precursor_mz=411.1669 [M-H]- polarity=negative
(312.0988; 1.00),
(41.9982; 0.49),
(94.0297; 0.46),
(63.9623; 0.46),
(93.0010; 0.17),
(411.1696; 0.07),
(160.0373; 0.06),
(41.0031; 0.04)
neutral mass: 412.1747
formula: C21H24N4O5
diagnostic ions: 41.9982 = cyanate
smiles: CCC(C)NC(=O)Cn1cccc(-c2nc(-c3ccc(OC)c(OC)c3)no2)c1=O
name: N-(BUTAN-2-YL)-2-{3-[3-(3,4-DIMETHOXYPHENYL)-1,2,4-OXADIAZOL-5-YL]-2-OXO-1,2-DIHYDROPYRIDIN-1-YL}ACETAMIDE
instrument: Orbitrap ID-X, MSn scans merged into one pseudo-MS2
collision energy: NCE 20/30/40/60 merged
